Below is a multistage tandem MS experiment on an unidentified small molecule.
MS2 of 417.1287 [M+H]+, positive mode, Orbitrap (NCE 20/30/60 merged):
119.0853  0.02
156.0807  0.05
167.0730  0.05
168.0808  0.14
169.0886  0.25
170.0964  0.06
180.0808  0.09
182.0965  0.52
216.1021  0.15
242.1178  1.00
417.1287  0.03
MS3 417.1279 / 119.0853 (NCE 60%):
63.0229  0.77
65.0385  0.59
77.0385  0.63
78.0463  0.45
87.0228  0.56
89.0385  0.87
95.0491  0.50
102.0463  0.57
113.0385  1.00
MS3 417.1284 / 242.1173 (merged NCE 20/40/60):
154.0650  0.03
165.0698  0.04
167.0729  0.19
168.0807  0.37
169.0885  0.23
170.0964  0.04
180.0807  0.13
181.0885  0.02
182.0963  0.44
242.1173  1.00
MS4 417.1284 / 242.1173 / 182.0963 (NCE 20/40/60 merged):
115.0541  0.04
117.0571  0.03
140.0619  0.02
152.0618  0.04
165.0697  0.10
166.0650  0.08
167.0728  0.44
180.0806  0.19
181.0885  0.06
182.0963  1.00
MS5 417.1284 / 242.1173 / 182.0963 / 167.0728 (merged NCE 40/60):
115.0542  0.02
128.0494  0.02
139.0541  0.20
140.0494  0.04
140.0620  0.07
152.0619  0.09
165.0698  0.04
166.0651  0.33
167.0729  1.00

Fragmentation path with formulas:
C21H22FN2O4S+, minus C6H6FNO2S gives C15H16NO2+, minus C2H4O2 gives C13H12N+, minus CH3 gives C12H9N+
- Elemental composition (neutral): C21H21FN2O4S
- Identify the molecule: Ramatroban
- SMILES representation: O=C(O)CCn1c2c(c3ccccc31)CC(NS(=O)(=O)c1ccc(F)cc1)CC2
